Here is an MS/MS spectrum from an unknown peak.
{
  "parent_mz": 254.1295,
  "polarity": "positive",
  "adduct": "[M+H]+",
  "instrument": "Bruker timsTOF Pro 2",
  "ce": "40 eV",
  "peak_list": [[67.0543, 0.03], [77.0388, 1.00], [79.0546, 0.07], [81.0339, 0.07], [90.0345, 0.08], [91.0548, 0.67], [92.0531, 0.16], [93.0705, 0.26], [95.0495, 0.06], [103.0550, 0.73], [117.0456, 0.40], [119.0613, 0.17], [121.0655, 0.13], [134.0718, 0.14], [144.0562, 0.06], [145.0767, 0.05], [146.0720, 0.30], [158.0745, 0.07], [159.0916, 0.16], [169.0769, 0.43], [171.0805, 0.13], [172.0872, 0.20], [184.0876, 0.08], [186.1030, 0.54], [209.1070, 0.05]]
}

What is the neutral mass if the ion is [M+H]+? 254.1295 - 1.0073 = 253.1222 Da.
There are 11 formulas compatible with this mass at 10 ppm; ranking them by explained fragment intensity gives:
C15H15N3O +2.8 ppm, 97%
C13H20NO2P -3.7 ppm, 92%
C8H12FN9 +8.9 ppm, 92%
For C15H15N3O, m/z 121.0655 corresponds to C8H9O+; C8H12FN9 offers no such fragment.
Fragment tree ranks C15H15N3O first (+2.8 ppm, RDBE 10).
How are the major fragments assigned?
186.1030 C11H12N3+, loss of C4H4O
169.0769 C11H9N2+, loss of C4H7NO
103.0550 C8H7+, loss of C7H9N3O
91.0548 C7H7+, loss of C8H9N3O
77.0388 C6H5+, loss of C9H11N3O
Best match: Cc1ccc(C#N)c(N2CCCC2c2ccco2)n1 [C15H15N3O]
